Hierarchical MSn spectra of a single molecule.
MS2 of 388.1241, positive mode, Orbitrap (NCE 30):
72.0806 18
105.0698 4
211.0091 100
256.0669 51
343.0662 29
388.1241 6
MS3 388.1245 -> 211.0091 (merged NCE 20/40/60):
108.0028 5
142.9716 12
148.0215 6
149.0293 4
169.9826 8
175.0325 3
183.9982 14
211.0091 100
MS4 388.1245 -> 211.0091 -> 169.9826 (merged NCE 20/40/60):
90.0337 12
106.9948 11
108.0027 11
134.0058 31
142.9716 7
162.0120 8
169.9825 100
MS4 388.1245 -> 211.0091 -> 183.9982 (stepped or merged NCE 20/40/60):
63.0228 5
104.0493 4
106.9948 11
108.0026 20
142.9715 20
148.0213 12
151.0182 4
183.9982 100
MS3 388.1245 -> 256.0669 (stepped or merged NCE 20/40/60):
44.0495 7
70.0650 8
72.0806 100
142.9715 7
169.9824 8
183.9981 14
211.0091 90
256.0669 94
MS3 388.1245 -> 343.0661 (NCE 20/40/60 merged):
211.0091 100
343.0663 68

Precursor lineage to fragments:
C20H23ClN3OS+ -(C11H15NO)-> C9H8ClN2S+ -(C2H3N)-> C7H5ClNS+
C20H23ClN3OS+ -(C11H15NO)-> C9H8ClN2S+ -(CHN)-> C8H7ClNS+
C20H23ClN3OS+ -(C9H8O)-> C11H15ClN3S+
C20H23ClN3OS+ -(C2H7N)-> C18H16ClN2OS+
Question: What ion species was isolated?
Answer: [M+H]+
Question: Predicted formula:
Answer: C20H22ClN3OS
Question: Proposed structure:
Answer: CN(C)CCN(C(=O)CCc1ccccc1)c1nc2c(Cl)cccc2s1
